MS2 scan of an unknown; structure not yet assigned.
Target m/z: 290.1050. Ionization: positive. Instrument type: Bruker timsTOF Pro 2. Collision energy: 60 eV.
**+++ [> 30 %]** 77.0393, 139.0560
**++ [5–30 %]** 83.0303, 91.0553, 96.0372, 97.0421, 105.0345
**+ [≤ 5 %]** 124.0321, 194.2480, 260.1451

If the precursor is [M+H]+, then M = 290.1050 - 1.0073 = 289.0977 Da.
Of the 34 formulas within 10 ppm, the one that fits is C13H12FN5O2 (+0.8 ppm, RDBE 10).
Can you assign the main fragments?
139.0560 C8H8FO+, loss of C5H5N5O
96.0372 C6H5F+, loss of C7H8N5O2
83.0303 C5H4F+, loss of C8H9N5O2
Spectrum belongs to 3-[(3-fluoro-4-methoxyphenyl)methyl]-7-methyl-3H,4H,7H-pyrazolo[3,4-d][1,2,3]triazin-4-one (C13H12FN5O2); structure given as COc1ccc(Cn2nnc3c(cnn3C)c2=O)cc1F.
